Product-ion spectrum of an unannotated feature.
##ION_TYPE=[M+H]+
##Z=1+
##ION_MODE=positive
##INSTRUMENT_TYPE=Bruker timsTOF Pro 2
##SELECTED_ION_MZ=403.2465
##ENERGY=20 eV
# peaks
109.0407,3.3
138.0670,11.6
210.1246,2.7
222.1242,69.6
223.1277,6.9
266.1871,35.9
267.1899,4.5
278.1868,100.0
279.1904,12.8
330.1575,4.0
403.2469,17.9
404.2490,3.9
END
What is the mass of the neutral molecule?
402.2379
Report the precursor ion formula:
C20H31N6O3+
Which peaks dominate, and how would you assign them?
278.1868 C15H24N3O2+; 266.1871 C14H24N3O2+; 222.1242 C11H16N3O2+
What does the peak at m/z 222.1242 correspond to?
C11H16N3O2+
Loss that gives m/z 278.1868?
C5H7N3O
What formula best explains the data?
C20H30N6O3
DBE:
9
Structural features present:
amide; lactam; methoxy; imidazole; pyrazole
Translate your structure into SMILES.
COCCn1cc(C2C(CNC(=O)c3c[nH]c(C)n3)CC(=O)N2C(C)(C)C)cn1
